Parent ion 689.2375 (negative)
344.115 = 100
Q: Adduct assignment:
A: [2M-H]-
Q: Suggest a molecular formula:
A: C19H15N5O2
Q: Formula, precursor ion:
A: C38H29N10O4-
Q: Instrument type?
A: Bruker timsTOF Pro 2
Q: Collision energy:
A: 40 eV
Q: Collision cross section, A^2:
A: 253.3
